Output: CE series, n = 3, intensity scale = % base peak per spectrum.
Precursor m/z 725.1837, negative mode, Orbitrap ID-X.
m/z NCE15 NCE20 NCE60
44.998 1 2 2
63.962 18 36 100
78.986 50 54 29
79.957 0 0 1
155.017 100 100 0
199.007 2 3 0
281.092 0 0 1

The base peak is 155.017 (C7H7O2S-) when the collision energy is low and 63.962 (O2S-) when it is high.
Which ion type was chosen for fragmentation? [M+HCOO]-. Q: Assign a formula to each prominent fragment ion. 155.017 C7H7O2S-; 78.986 CH3O2S-; 63.962 O2S-. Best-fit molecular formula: C34H36N2O9S2. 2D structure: c1(C)ccc(COc2ccc(N(Cc3ccc(N(CC(=O)OC)S(C)(=O)=O)cc3)S(=O)(=O)Cc3ccccc3)cc2C(=O)OC)cc1. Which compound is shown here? PTP1B-IN-2.
